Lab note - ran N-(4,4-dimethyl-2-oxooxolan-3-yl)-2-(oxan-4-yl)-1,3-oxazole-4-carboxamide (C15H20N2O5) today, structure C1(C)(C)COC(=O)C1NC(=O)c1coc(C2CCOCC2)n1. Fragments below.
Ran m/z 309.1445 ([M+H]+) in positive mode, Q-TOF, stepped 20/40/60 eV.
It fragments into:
94.066	0.07 "C6H8N+"
96.082	0.03 "C6H10N+"
106.066	0.04 "C7H8N+"
113.060	0.04 "C6H9O2+"
122.061	0.07 "C7H8NO+"
124.076	0.04 "C7H10NO+"
134.061	0.04 "C8H8NO+"
150.056	0.08 "C8H8NO2+"
152.071	0.08 "C8H10NO2+"
162.056	0.03 "C9H8NO2+"
180.066	0.42 "C9H10NO3+"
198.077	0.04
233.129	0.03 "C13H17N2O2+"
251.140	1.00 "C13H19N2O3+"
281.151	0.05 "C14H21N2O4+"
291.134	0.05 "C15H19N2O4+"
309.145	0.19 "C15H21N2O5+"
